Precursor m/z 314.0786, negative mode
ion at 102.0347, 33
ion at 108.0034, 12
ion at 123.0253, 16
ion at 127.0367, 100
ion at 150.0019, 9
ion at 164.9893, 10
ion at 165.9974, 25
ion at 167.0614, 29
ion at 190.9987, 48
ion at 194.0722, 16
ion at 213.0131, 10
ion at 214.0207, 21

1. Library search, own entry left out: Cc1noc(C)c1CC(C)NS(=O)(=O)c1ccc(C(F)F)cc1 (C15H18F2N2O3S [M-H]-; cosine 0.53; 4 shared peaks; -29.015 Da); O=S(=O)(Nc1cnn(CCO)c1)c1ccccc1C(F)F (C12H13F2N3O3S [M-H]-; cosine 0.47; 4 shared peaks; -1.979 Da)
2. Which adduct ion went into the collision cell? [M-H]-
3. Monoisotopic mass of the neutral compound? 315.0853
4. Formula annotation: C13H15F2N3O2S
5. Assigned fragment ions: 190.9987 C7H5F2O2S-; 165.9974 C7H4NO2S-; 127.0367 C7H5F2-
6. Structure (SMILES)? Cn1cc(CCNS(=O)(=O)c2ccccc2C(F)F)cn1
7. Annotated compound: 2-(difluoromethyl)-N-[2-(1-methyl-1H-pyrazol-4-yl)ethyl]benzene-1-sulfonamide
8. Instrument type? Bruker timsTOF Pro 2
9. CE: 40 eV
10. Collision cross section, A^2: 167.0
